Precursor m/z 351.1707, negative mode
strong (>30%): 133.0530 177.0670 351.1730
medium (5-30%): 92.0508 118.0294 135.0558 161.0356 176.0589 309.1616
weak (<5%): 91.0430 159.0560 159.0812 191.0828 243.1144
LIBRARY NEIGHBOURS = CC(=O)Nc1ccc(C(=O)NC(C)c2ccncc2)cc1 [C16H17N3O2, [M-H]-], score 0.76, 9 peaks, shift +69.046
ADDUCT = [M-H]-
CANDIDATE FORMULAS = C21H24N2O3 (-2.0 ppm), C14H24N8OS (-4.0 ppm), C16H27F3N2OS (-4.7 ppm), C17H20N8O (+5.6 ppm); 47 CHNOPSFCl formulas within 10 ppm
FORMULA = C21H24N2O3
PRECURSOR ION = C21H23N2O3-
FRAGMENTS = 177.0670 C9H9N2O2-; 161.0356 C8H5N2O2-; 133.0530 C8H7NO-
GROUPS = amide, methoxy, benzene ring
SMILES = COc1ccc(C2(NC(=O)c3ccc(NC(C)=O)cc3)CCCC2)cc1
NAME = 4-acetamido-N-[1-(4-methoxyphenyl)cyclopentyl]benzamide
INSTRUMENT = Bruker timsTOF Pro 2
COLLISION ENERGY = 40 eV
CCS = 201.2
